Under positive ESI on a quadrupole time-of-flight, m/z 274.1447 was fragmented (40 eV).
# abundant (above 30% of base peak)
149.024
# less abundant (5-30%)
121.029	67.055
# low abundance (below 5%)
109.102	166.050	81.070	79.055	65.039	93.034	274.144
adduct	[M+H]+
formula	C16H19NO3
name	3-{octahydro-1H-cyclopenta[b]pyridine-1-carbonyl}benzoic acid
smiles	O=C(O)c1cccc(C(=O)N2CCCC3CCCC32)c1
